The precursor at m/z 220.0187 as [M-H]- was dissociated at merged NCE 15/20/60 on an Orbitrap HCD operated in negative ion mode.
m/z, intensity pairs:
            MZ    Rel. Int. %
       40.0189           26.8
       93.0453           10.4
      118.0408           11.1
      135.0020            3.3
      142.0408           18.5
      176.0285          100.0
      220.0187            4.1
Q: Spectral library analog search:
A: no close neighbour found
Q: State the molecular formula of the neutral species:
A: C9H7N3O2S
Q: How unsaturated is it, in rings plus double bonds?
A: 8
Q: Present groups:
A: carboxylic acid; pyridine; thiazole
Q: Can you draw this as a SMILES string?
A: O=C(O)c1csc(Nc2ccccn2)n1
